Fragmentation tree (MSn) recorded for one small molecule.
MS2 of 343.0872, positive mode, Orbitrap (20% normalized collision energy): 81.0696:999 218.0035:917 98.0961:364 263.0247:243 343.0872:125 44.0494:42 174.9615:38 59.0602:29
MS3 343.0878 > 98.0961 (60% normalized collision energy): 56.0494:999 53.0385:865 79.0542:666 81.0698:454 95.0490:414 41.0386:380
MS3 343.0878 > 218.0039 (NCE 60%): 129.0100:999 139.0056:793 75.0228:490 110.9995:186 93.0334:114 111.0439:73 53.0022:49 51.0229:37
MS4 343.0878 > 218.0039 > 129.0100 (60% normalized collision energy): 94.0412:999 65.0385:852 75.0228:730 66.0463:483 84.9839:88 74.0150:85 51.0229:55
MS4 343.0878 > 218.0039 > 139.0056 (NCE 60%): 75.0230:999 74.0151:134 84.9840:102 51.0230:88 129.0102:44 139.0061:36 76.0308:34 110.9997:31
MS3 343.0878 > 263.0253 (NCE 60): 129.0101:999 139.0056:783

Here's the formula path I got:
C15H20ClN2O3S+ -(C9H8ClNO3S)-> C6H12N+
C15H20ClN2O3S+ -(C7H11NO)-> C8H9ClNO2S+
C15H20ClN2O3S+ -(C6H8)-> C9H12ClN2O3S+
Question: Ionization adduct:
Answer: [M+H-H2O]+
Question: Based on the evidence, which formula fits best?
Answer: C15H21ClN2O4S
Question: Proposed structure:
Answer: CC(NS(=O)(=O)c1ccc(Cl)cc1)C(=O)NCC1(O)CCCC1
